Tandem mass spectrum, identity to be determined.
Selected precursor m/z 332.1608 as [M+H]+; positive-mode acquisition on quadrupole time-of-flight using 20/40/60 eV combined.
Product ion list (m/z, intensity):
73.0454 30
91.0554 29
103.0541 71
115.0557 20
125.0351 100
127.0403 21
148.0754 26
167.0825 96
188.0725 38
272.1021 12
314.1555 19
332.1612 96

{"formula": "C17H21N3O4", "smiles": "CC(C)c1noc(CCC(=O)Nc2cccc(CCC(=O)O)c2)n1"}
